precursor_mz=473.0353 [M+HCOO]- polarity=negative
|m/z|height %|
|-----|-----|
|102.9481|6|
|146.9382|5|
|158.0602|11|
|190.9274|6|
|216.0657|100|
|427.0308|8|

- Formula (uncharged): C20H17BrN2O4
- Rings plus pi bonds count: 13
- What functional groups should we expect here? ester, amide, methoxy, benzene ring, pyridine, aryl bromide
- SMILES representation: COC(=O)c1cc(OCC(=O)Nc2ccc(Br)cc2)c2cc(C)ccc2n1
- Instrument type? Orbitrap ID-X
- CE: NCE 20/30/60 merged
